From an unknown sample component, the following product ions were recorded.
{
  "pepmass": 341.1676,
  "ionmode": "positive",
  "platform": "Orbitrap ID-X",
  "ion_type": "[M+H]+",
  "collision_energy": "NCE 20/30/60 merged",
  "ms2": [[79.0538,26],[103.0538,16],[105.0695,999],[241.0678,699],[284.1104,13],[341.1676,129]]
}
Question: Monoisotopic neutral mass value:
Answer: 340.1609
Question: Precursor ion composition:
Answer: C20H25N2OS+
Question: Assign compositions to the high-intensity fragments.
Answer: 241.0678 C15H13OS+, 105.0695 C8H9+
Question: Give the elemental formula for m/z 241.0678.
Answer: C15H13OS+
Question: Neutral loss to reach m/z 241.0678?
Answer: C5H12N2
Question: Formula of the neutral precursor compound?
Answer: C20H24N2OS
Question: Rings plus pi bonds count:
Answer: 10
Question: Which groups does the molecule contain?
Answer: tertiary amine; benzene ring; piperazine
Question: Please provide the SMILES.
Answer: Cc1cccc(COc2ccc(C(=S)N3CCN(C)CC3)cc2)c1
